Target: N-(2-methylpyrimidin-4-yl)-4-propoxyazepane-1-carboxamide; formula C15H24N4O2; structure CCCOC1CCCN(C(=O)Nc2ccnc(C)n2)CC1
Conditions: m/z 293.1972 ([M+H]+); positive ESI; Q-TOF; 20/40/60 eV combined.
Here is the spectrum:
strong (>30%): 98.0972 [C6H12N+] 136.0514 [C6H6N3O+] 158.1548 [C9H20NO+]
medium (5-30%): 88.0396 142.0871 [C7H12NO2+] 293.1977 [C15H25N4O2+]
weak (<5%): 93.0455 [C5H5N2+] 95.0249 111.0562 [C5H7N2O+] 130.0868
